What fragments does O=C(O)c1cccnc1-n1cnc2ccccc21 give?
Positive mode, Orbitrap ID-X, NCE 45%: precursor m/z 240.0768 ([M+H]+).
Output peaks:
65.0383 3
78.0335 9
92.0492 12
96.0441 46
112.0390 6
119.0601 5
167.0602 6
169.0758 8
194.0711 25
196.0867 100
222.0660 70
240.0763 11
